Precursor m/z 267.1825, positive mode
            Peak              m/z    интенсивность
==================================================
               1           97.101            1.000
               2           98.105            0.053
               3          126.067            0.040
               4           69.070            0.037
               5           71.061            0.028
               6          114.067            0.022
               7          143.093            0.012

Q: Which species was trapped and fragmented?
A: [M+H]+
Q: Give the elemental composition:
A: C13H22N4O2
Q: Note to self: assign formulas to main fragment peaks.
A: 126.067 C5H8N3O+, 97.101 C7H13+, 69.070 C5H9+
Q: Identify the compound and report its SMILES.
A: CCC1(C(=O)NCc2nc(N(C)C)no2)CCCC1
Q: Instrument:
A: Bruker timsTOF Pro 2
Q: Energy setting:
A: 40 eV
Q: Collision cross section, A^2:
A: 164.1
